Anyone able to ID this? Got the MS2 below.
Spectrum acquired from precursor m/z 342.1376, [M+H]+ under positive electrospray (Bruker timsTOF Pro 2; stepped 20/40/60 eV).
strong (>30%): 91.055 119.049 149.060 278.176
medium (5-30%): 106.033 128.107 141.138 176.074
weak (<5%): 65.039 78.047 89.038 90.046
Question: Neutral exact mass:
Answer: 341.1297
Question: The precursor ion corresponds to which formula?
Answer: C16H24NO5S+
Question: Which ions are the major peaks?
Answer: 149.060 C9H9O2+, 119.049 C8H7O+, 91.055 C7H7+
Question: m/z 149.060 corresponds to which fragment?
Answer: C9H9O2+
Question: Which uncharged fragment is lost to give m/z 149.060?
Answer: C7H15NO3S
Question: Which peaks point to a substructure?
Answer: 91.055 = benzyl/tropylium
Question: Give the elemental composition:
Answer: C16H23NO5S
Question: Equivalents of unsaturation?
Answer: 6
Question: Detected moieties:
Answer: ester, methoxy, sulfonamide, benzene ring
Question: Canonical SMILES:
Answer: c1(CS(=O)(=O)N(CC)CC2CCCO2)cccc(C(=O)OC)c1
